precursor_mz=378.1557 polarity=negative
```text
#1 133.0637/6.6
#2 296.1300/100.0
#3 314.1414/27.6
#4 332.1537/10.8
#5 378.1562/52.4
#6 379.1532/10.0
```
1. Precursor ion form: [M+HCOO]-
2. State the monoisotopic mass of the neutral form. 333.1576
3. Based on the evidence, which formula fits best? C18H23NO5
4. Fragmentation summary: 332.1537 C18H22NO5-, 314.1414 C18H20NO4-, 296.1300 C18H18NO3-
5. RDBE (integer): 8
6. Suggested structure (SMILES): CC1(c2ccccc2)CN(C(=O)C2=CC(O)C(O)C(O)C2)CCO1
7. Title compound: (1R,2S,3R)-5-(2-methyl-2-phenylmorpholine-4-carbonyl)cyclohex-4-ene-1,2,3-triol
8. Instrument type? Bruker timsTOF Pro 2
9. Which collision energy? 20 eV
10. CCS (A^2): 185.6
